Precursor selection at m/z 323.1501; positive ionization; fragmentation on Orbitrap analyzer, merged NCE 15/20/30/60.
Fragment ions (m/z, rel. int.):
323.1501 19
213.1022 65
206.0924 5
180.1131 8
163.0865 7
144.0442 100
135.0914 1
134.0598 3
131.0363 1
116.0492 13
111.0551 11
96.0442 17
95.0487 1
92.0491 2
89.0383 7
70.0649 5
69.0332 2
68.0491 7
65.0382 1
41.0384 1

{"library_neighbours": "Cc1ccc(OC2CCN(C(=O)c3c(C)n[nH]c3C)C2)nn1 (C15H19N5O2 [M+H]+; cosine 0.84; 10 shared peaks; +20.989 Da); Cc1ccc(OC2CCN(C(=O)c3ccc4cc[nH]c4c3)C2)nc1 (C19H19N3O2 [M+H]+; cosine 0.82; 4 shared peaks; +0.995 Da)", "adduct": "[M+H]+", "neutral_mass": "322.1430", "formula": "C18H18N4O2", "precursor_ion": "C18H19N4O2+", "fragments": "213.1022 C13H13N2O+, 144.0442 C9H6NO+, 116.0492 C8H6N+, 111.0551 C5H7N2O+, 96.0442 C5H6NO+", "smiles": "Cc1ccc(OC2CCN(C(=O)c3cc4ccccc4[nH]3)C2)nn1"}
